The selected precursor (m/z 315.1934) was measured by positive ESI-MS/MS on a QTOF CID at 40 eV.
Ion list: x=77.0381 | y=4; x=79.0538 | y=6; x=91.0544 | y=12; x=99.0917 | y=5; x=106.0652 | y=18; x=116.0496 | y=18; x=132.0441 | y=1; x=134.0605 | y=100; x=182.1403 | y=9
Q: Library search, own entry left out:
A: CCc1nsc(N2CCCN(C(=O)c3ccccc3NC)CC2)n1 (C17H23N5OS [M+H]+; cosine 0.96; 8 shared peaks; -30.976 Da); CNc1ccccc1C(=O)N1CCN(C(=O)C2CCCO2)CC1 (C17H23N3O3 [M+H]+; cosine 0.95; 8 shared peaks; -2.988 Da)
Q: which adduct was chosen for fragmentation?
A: [M+H]+
Q: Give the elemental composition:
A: C16H22N6O
Q: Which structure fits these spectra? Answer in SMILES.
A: c1ccc(C(=O)N2CCN(Cc3n[nH]c(C)n3)CC2)c(NC)c1
